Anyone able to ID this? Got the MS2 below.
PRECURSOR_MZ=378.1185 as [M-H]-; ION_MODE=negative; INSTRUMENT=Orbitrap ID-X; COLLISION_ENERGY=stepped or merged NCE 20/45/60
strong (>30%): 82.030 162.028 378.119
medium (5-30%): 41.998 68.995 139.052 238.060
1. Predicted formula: C17H16F3N5O2
2. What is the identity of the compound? N-[(5-oxopyrrolidin-3-yl)methyl]-3-{[4-(trifluoromethyl)pyrimidin-2-yl]amino}benzamide
3. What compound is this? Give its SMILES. O=C1CC(CNC(=O)c2cccc(Nc3nccc(C(F)(F)F)n3)c2)CN1
